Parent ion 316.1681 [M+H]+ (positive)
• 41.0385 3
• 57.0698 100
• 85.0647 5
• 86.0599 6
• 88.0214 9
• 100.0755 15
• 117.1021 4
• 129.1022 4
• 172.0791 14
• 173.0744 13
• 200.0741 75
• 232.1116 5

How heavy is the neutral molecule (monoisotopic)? 315.1617. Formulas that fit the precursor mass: C11H23F2N3O5 (+0.8 ppm), C12H27F2N3S2 (-2.0 ppm), C14H25N3O3S (-2.7 ppm), C14H28ClF2NS (+2.9 ppm), C12H19F2N7O (-3.5 ppm); 17 CHNOPSFCl formulas within 5 ppm. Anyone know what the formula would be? C14H25N3O3S. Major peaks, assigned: 200.0741 C9H14NO2S+, 100.0755 C5H10NO+, 57.0698 C4H9+. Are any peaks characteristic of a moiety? 57.0698 = butyl cation. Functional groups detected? amide, thioether. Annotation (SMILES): CC(=O)NCCCNC(=O)C1CSCN1C(=O)C(C)(C)C. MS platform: Orbitrap ID-X, MSn scans merged into one pseudo-MS2. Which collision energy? NCE 20/30/40/60 merged.
